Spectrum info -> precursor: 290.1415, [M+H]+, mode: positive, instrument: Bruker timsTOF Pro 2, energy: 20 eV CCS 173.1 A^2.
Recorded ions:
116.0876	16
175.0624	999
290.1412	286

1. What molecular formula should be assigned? C14H16FN5O
2. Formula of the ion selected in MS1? C14H17FN5O+
3. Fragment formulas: 175.0624 C8H7N4O+
4. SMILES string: Cc1nc2ccc(NC(=O)N3CC(F)(C4CC4)C3)cn2n1
5. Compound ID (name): 3-cyclopropyl-3-fluoro-N-{2-methyl-[1,2,4]triazolo[1,5-a]pyridin-6-yl}azetidine-1-carboxamide
